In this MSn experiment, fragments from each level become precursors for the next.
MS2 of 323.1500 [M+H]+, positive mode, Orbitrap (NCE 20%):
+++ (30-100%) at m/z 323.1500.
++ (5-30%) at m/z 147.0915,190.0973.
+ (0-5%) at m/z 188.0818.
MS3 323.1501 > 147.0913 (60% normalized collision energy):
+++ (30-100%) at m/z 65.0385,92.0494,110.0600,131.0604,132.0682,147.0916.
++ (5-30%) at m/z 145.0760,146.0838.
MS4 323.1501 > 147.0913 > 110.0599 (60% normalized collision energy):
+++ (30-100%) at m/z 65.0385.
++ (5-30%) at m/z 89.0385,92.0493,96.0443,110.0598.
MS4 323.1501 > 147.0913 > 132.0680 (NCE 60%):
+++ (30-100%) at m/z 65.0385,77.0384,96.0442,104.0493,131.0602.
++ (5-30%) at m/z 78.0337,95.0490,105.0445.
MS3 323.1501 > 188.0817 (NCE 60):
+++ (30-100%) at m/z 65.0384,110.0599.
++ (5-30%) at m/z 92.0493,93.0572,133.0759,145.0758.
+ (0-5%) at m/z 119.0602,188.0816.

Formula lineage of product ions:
C18H19N4O2+ -(C9H8N2O2)-> C9H11N2+ -(CH3)-> C8H8N2+
C18H19N4O2+ -(C8H9NO)-> C10H10N3O+
Formula: C18H18N4O2
Smiles: C(=NNC(=O)c1c(C)nc2ccc(C)cn12)c1ccccc1OC
